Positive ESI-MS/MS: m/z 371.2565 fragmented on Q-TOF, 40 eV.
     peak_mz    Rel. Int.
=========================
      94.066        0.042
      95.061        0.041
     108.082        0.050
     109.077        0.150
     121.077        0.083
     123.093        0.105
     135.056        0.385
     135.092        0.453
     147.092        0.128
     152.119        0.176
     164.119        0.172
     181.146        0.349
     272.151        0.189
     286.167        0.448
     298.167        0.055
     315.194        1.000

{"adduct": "[M+H]+", "candidate_formulas": "C17H31FN6O2 (-0.1 ppm), C18H35N4O2P (-1.5 ppm), C20H30N6O (+3.0 ppm), C25H32F2 (+5.4 ppm), C17H34N6OS (-6.1 ppm); 27 CHNOPSFCl formulas within 10 ppm", "formula": "C20H30N6O", "fragments": "315.194 C16H23N6O+; 286.167 C15H20N5O+; 181.146 C9H17N4+; 135.092 C8H11N2+; 135.056 C7H7N2O+", "groups": "amide; secondary amine; pyrrolidine; imidazole; pyrazole", "smiles": "Cn1cncc1C1CNCC1CNC(=O)c1cc(C2CC2)n(C(C)(C)C)n1"}
